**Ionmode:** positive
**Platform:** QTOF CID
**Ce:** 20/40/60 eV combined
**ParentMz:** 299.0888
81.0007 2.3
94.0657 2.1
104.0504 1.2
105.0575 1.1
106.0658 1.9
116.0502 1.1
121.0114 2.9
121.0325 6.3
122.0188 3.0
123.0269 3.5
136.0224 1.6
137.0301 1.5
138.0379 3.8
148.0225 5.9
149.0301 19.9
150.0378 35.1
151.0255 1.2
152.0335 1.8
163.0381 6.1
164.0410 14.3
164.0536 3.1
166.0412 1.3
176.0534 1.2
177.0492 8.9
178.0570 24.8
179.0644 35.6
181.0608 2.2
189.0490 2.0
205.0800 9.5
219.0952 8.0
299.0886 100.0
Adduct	[M+H]+
Formula	C13H18N2O2S2
Smiles	Cc1cccc2nc(N(C)C(C)CS(C)(=O)=O)sc12
